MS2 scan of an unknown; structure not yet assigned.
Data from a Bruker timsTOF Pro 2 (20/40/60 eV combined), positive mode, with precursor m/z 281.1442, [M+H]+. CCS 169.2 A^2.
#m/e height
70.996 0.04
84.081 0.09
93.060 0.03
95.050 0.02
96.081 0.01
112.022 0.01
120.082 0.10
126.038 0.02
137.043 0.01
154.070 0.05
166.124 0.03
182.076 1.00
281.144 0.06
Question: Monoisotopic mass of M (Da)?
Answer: 280.1358
Question: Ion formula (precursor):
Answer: C13H21N4OS+
Question: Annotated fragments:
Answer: 182.076 C8H12N3S+; 166.124 C10H16NO+; 120.082 C8H10N+; 84.081 C5H10N+
Question: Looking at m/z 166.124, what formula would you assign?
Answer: C10H16NO+
Question: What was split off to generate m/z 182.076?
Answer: C5H9NO
Question: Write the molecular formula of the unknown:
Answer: C13H20N4OS
Question: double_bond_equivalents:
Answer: 6
Question: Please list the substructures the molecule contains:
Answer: amide; secondary amine
Question: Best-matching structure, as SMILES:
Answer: O=C(NCC1CC1)C1(NCc2csnn2)CCCC1
Question: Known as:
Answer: N-(cyclopropylmethyl)-1-{[(1,2,3-thiadiazol-4-yl)methyl]amino}cyclopentane-1-carboxamide
